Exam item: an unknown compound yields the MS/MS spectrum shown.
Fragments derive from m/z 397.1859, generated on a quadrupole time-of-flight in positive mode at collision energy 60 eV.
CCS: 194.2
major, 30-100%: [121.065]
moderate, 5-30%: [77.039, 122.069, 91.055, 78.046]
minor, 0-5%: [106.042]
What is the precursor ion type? [M+H]+
What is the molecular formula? C19H23F3N4O2
Molecular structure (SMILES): COc1ccc(Cn2ccc(NC(=O)N3CCC(C(F)(F)F)C3(C)C)n2)cc1
